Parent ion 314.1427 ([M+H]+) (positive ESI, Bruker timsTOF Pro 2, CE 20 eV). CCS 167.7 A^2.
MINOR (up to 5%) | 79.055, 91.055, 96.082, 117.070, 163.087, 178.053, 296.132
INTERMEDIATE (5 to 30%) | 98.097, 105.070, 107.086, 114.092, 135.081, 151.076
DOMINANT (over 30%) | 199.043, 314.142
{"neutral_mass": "313.1348", "precursor_ion": "C15H24NO4S+", "fragments": "296.132 C15H22NO3S+, 199.043 C9H11O3S+, 135.081 C9H11O+, 114.092 C6H12NO+, 107.086 C8H11+, 105.070 C8H9+, 98.097 C6H12N+", "neutral_losses": "H2O (water) to 296.132", "formula": "C15H23NO4S", "rdbe": "5", "groups": "alcohol; methoxy; sulfonamide; benzene ring; pyrrolidine", "smiles": "Cc1c(S(=O)(=O)N2CC(C)C(CO)C2)ccc(OC)c1C"}
